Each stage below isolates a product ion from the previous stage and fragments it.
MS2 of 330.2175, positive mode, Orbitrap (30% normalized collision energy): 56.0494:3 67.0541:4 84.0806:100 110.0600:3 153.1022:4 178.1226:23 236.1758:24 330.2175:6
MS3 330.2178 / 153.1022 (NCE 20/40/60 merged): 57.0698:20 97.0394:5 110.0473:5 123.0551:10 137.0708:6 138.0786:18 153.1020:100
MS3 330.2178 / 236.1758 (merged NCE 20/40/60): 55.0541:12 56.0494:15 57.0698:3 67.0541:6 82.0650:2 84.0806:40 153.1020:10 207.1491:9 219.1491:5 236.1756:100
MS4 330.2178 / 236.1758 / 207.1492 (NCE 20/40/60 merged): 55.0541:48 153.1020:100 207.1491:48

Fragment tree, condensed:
C19H28N3O2+, minus C11H15NO gives C8H13N2O+
C19H28N3O2+, minus C6H6O gives C13H22N3O+, minus CH3N gives C12H19N2O+
ADDUCT	[M+H]+
FORMULA	C19H27N3O2
SMILES	CC(C)(C)c1ccc(OCC2CCN(C(=O)C3CC=CC3)C2)nn1
